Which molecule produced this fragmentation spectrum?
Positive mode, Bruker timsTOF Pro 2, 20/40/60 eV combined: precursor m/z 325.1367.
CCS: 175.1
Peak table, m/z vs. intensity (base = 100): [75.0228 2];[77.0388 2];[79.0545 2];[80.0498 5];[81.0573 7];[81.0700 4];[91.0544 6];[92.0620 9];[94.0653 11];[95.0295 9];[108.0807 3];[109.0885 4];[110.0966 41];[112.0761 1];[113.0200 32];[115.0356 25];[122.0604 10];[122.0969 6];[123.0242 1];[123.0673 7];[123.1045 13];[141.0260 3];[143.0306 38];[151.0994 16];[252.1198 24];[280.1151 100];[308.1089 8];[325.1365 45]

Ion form [M+H]+; neutral M computed as 325.1367 - 1.0073 = 324.1294.
Against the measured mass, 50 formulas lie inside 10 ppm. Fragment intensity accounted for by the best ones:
C9H18F2N8OS +0.6 ppm, 90%
C11H24N4O3S2 +1.4 ppm, 73%
C16H18F2N2O3 +2.7 ppm, 96%
C10H19F2N6O2P +5.9 ppm, 74%
Fragment-based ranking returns C16H18F2N2O3; error = +2.7 ppm, RDBE = 8.
Explaining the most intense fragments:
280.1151 C15H16F2NO2+, loss of formamide (or NH3 + CO) (CH3NO)
252.1198 C14H16F2NO+, loss of C2H3NO2
151.0994 C9H13NO+, loss of C7H6F2NO2
143.0306 C7H5F2O+, loss of C9H14N2O2
123.1045 C8H13N+, loss of C8H6F2NO3
115.0356 C6H5F2+, loss of C10H14N2O3
113.0200 C6H3F2+, loss of C10H16N2O3
110.0966 C7H12N+, loss of C9H7F2NO3
94.0653 C6H8N+, loss of C10H11F2NO3
Substructure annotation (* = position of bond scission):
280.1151 *C12CCCC1CN(C(=O)COc1cc(F)cc(F)c1)C2
151.0994 *CC(=O)N1CC2CCCC2(*)C1
143.0306 *COc1cc(F)cc(F)c1
115.0356 *c1cc(F)cc(F)c1
Final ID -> c1c(F)cc(OCC(=O)N2CC3CCCC3(C(N)=O)C2)cc1F | C16H18F2N2O3
